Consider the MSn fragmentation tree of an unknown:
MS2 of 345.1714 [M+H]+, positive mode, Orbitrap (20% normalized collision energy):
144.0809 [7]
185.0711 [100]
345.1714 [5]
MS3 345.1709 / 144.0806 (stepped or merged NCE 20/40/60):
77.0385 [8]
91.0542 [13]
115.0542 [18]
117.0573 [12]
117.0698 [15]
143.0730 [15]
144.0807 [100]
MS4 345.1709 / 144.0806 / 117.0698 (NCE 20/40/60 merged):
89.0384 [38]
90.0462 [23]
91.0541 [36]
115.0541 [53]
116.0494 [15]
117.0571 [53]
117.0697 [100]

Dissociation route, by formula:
C21H21N4O+, minus C11H11N3O gives C10H10N+, minus CHN gives C9H9+
1. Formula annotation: C21H20N4O
2. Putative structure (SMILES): Cc1cnn(-c2ccccc2)c1C(=O)NCCc1c[nH]c2ccccc12
